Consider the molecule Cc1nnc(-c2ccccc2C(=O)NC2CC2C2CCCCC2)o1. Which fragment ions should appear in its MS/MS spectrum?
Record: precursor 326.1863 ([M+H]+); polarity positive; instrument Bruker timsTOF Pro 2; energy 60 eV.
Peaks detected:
  pk 77.0394 7 [C6H5+]
  pk 90.0344 100 [C6H4N+]
  pk 102.0348 12 [C7H4N+]
  pk 105.0341 51 [C7H5O+]
  pk 116.0506 2 [C8H6N+]
  pk 118.0297 3 [C7H4NO+]
  pk 130.0298 36 [C8H4NO+]
  pk 133.0294 3
  pk 146.0247 17
  pk 160.0405 10
  pk 187.0509 12 [C10H7N2O2+]
Ion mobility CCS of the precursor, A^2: 260.1
